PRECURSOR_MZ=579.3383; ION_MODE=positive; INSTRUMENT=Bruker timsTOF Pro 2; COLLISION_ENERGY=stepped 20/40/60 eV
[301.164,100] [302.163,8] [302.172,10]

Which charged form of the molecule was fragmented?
[2M+Na]+
Monoisotopic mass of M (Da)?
278.1743
Formula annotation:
C14H22N4O2
For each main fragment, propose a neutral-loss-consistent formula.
301.164 C14H22N4NaO2+
RDBE:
6
